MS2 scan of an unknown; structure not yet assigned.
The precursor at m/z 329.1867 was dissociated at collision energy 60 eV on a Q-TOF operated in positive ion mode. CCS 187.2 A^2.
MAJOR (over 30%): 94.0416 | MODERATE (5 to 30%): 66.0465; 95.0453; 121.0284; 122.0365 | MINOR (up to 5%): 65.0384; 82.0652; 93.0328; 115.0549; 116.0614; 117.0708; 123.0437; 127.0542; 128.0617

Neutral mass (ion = [M+H]+): 329.1867 - 1.0073 = 328.1794 Da.
10 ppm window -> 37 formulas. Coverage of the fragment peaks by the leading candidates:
C12H24N8OS +0.1 ppm, 94%
C16H25FN2O4 -1.3 ppm, 97%
C19H24N2O3 +2.2 ppm, 100%
C13H25N6O2P +5.4 ppm, 94%
C16H28N2O3S -8.0 ppm, 96%
Parsimony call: C19H24N2O3 (+2.2 ppm, RDBE 9) beats C16H25FN2O4, which covers the fragments equally but needs more heteroatom kinds.
Product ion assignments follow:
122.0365 C7H6O2+, loss of C12H19N2O
121.0284 C7H5O2+, loss of C12H20N2O
94.0416 C6H6O+, loss of C13H19N2O2
66.0465 C5H6+, loss of C14H19N2O3
65.0384 C5H5+, loss of C14H20N2O3
Output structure o1c(C(=O)N2CCC(CNC)C2)cc(COc2ccccc2)c1C, formula C19H24N2O3.
